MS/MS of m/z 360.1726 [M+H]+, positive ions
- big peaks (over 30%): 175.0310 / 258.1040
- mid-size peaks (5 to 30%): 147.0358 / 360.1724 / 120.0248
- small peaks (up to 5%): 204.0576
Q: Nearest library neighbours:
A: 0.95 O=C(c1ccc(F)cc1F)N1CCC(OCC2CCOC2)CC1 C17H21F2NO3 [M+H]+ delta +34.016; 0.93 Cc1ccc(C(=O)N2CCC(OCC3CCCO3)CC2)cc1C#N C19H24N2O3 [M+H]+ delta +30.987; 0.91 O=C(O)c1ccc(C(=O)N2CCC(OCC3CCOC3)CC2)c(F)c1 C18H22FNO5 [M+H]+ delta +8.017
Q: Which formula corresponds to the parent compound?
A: C19H22FN3O3
Q: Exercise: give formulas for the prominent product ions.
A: 258.1040 C14H13FN3O+; 175.0310 C9H4FN2O+; 147.0358 C8H4FN2+
Q: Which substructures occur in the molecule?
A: amide; benzene ring; piperidine; aryl fluoride
Q: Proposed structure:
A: O=C(c1cc2nccnc2cc1F)N1CCC(OCC2CCCO2)CC1
Q: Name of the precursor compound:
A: 6-fluoro-7-{4-[(oxolan-2-yl)methoxy]piperidine-1-carbonyl}quinoxaline
Q: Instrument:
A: Bruker timsTOF Pro 2
Q: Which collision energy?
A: stepped 20/40/60 eV
Q: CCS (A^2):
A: 181.7
